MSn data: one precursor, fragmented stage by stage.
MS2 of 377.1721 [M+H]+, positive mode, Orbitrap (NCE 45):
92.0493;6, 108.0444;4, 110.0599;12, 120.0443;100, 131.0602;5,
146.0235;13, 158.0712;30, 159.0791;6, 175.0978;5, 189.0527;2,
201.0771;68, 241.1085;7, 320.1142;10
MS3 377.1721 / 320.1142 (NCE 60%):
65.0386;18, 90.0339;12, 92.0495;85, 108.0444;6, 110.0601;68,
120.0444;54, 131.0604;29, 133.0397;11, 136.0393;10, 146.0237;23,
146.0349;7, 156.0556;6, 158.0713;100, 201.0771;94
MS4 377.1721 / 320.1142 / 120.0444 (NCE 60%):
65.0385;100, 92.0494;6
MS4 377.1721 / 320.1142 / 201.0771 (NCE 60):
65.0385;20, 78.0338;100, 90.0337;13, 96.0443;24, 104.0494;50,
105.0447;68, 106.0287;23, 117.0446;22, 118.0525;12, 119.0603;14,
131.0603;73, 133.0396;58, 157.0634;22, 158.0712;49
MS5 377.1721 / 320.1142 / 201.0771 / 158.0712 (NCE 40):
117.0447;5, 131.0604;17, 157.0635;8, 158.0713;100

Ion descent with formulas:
C20H21N6O2+, minus C3H7N gives C17H14N5O2+, minus C10H8N4O gives C7H6NO+
C20H21N6O2+, minus C3H7N gives C17H14N5O2+, minus C7H5NO gives C10H9N4O+, minus CHNO gives C9H8N3+
- Anyone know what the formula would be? C20H20N6O2
- Give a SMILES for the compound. O=C(NCc1cccnc1-n1ccnc1)Nc1cccc(C(=O)NC2CC2)c1
